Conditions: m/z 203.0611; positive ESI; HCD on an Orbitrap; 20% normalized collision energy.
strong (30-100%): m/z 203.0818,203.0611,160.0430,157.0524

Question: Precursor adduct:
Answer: [M+H-H2O]+
Question: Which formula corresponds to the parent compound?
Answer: C11H9FN2O2
Question: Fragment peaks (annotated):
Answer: 160.0430 C9H5FN2+
Question: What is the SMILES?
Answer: n1c(C(=O)O)cc(C)n1-c1ccc(F)cc1
